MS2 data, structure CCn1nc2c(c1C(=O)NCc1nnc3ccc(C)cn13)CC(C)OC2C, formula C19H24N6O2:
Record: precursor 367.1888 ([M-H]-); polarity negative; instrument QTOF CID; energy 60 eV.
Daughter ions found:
80.0500|6, 92.0495|2 C6H6N-, 105.0452|8 C6H5N2-, 107.0616|100 C6H7N2-, 132.0571|90 C7H6N3-, 151.0866|14 C8H11N2O-, 151.0921|2
Ion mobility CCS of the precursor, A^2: 193.0
